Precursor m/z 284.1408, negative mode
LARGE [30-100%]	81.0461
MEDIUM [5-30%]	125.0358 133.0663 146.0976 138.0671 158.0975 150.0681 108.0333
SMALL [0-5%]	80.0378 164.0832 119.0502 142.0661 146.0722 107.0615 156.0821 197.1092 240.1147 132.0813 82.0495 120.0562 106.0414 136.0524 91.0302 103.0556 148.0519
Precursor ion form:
[M-H]-
Q: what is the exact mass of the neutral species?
285.1477
Provide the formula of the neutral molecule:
C16H19N3O2
Ion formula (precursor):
C16H18N3O2-
Which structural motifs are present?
amide, benzene ring, morpholine, imidazole
What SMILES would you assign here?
Cc1[nH]cnc1C(=O)N1CCOC(C)(c2ccccc2)C1
Instrument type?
Bruker timsTOF Pro 2
Energy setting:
40 eV
CCS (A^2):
169.0
